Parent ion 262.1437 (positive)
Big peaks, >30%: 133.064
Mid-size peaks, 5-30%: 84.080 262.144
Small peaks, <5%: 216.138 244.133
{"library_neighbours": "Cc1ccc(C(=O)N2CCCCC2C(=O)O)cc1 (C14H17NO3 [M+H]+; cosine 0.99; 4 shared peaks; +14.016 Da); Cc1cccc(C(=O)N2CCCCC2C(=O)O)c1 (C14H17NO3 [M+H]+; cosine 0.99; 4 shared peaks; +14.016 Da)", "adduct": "[M+H]+", "formula": "C15H19NO3", "fragments": "216.138 C14H18NO+, 133.064 C9H9O+, 84.080 C5H10N+", "name": "1-(3,5-DIMETHYLBENZOYL)PIPERIDINE-2-CARBOXYLIC ACID", "smiles": "Cc1cc(C)cc(C(=O)N2CCCCC2C(=O)O)c1", "instrument": "Orbitrap ID-X", "collision_energy": "NCE 15"}
